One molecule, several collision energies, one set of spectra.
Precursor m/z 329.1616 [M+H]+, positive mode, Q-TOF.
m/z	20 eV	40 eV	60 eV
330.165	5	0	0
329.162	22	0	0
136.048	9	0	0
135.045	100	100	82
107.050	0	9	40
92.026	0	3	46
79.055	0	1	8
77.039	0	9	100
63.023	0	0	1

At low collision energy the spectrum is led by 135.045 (C8H7O2+); at high energy, 77.039 (C6H5+) takes over.
FORMULA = C17H20N4O3
SMILES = c1cc(OC)ccc1C(=O)N1CCN(c2nccc(OC)n2)CC1
